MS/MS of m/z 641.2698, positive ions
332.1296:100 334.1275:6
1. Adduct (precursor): [2M+Na]+
2. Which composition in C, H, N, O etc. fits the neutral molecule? C16H23NO3S
3. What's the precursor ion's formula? C32H46N2NaO6S2+
4. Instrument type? Bruker timsTOF Pro 2
5. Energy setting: 20 eV
6. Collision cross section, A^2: 245.8
